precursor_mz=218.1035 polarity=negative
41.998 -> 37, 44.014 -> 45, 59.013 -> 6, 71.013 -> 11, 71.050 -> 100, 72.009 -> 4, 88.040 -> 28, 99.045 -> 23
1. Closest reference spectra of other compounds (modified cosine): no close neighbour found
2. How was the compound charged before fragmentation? [M-H]-
3. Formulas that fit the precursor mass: C5H13F4N5 (+0.3 ppm), C9H17NO5 (+0.5 ppm), C10H21NS2 (-3.5 ppm)
4. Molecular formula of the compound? C9H17NO5
5. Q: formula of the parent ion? C9H16NO5-
6. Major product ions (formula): 99.045 C5H7O2-, 88.040 C3H6NO2-, 72.009 C2H2NO2-, 71.050 C4H7O-, 71.013 C3H3O2-, 59.013 C2H3O2-, 44.014 CH2NO-, 41.998 CNO-
7. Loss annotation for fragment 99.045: C4H9NO3
8. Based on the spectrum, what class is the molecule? Organic oxygen compounds > Organooxygen compounds > Alcohols and polyols
9. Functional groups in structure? carboxylic acid, amide, alcohol
10. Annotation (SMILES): CC(C)(CO)C(O)C(=O)NCCC(=O)O
11. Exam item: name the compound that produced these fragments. pantothenic acid
12. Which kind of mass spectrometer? Orbitrap ID-X
13. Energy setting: 60% (normalized)
